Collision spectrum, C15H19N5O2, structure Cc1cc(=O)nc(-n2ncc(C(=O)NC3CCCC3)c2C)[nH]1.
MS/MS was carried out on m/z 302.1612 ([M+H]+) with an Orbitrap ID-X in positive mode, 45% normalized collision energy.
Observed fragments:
dominant [over 30%]	109.0392; 126.0657; 217.0719; 234.0984
intermediate [5 to 30%]	69.0080; 69.0695; 83.0600; 175.0613; 191.0924; 194.1285; 302.1614
minor [up to 5%]	68.0127; 134.0344; 150.0657; 189.0766
